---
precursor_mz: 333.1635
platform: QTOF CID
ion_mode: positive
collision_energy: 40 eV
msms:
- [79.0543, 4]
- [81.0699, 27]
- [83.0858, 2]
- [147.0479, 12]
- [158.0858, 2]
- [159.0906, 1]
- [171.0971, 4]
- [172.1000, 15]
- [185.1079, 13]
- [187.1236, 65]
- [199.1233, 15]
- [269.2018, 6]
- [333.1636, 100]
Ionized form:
[M+H]+
Formula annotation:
C18H24N2O2S
Notes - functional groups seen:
aniline nitrogen; benzene ring; pyridine
Can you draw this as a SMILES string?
CCc1c(C)nc2ccccc2c1NCC1CCS(=O)(=O)CC1
